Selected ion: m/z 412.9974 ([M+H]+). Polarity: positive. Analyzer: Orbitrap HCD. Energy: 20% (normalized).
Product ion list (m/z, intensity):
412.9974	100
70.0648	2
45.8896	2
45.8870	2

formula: C15H18Br2N4
smiles: Brc1c(Br)c(C)c2nc(N3CCNCC3)n3c2c1CCC3
